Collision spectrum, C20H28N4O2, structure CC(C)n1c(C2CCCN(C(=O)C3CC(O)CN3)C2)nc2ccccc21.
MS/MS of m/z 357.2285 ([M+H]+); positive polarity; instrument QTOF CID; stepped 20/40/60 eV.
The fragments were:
dominant, 30-100%: m/z 86.061,173.108,244.182,357.229
intermediate, 5-30%: m/z 68.050,133.076,145.076,175.124,187.124,202.134,215.155,339.219
